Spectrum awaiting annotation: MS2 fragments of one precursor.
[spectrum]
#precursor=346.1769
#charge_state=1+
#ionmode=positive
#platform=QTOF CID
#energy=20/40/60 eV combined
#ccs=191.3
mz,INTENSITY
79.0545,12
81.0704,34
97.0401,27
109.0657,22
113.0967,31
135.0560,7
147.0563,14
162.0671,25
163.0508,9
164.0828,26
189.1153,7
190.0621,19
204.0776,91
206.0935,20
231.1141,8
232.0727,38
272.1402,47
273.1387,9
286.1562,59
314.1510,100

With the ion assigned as [M+H]+, the free molecule has mass 346.1769 - 1.0073 = 345.1696.
Only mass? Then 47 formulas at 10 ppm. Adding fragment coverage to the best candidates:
C18H23N3O4 +2.2 ppm, 100%
C16H28NO5P -2.6 ppm, 91%
C16H25F2N3OS +2.8 ppm, 96%
C16H20FN7O -5.0 ppm, 94%
C17H26F2NO2P +7.8 ppm, 93%
Assigned: C18H23N3O4; ppm error +2.2; rings + double bonds 9.
Product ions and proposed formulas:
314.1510 C17H20N3O3+, loss of methanol (CH4O)
286.1562 C16H20N3O2+, loss of C2H4O2
272.1402 C15H18N3O2+, loss of C3H6O2
232.0727 C11H10N3O3+, loss of C7H14O
204.0776 C10H10N3O2+, loss of C8H14O2
113.0967 C7H13O+, loss of C11H11N3O3
81.0704 C6H9+, loss of C12H15N3O4
The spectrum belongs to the C18H23N3O4 compound COC1(C(=O)Nc2ccc(OCc3noc(C)n3)cc2)CCCCC1.
